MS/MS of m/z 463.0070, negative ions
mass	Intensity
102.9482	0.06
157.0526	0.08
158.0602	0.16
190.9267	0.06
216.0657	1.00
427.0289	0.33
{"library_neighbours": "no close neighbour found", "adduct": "[M+Cl]-", "formula": "C20H17BrN2O4", "neutral_losses": "ClH (hydrogen chloride) to 427.0289", "smiles": "COC(=O)c1cc(OCC(=O)Nc2ccc(Br)cc2)c2cc(C)ccc2n1", "instrument": "Orbitrap ID-X", "collision_energy": "NCE 15/20/60 merged"}
